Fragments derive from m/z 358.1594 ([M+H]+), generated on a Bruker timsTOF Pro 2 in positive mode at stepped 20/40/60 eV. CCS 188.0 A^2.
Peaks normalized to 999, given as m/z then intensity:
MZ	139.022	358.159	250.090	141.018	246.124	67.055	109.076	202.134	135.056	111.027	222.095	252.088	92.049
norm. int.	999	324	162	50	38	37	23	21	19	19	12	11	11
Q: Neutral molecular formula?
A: C19H23N3O2S
Q: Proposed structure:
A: Cc1ccc(NC(=O)C2CCCN(C(=O)c3cc(C)c(C)s3)C2)nc1
